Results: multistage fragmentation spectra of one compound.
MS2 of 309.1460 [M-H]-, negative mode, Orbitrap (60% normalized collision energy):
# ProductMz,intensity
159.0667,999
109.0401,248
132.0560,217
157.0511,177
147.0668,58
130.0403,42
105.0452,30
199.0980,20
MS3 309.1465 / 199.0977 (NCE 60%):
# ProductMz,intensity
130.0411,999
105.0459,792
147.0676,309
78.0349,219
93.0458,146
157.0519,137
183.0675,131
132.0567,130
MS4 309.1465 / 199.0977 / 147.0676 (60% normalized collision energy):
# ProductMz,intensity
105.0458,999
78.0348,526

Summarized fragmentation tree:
C16H17N6O-, minus C5H6N2O gives C11H11N4-, minus C4H4 gives C7H7N4-
Suggest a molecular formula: C16H18N6O
Propose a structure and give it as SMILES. n1cnc2cc(C)[nH]c2c1N1CC(Cn2nc(C)ccc2=O)C1
